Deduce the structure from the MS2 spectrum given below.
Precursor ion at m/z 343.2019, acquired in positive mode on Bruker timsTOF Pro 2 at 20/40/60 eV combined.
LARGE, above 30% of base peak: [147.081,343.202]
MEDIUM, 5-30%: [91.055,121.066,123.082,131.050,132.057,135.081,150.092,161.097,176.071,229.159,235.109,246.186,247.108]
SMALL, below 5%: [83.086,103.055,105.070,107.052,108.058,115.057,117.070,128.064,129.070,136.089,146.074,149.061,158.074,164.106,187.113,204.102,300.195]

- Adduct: [M+H-NH3]+
- Chemical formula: C20H29N3O3
- Anyone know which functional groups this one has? amide; methoxy; urea; benzene ring
- SMILES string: COc1ccc2c(c1)CN(C(=O)CCNC(N)=O)C(C1CCCCC1)C2
- What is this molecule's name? [3-(3-cyclohexyl-7-methoxy-1,2,3,4-tetrahydroisoquinolin-2-yl)-3-oxopropyl]urea
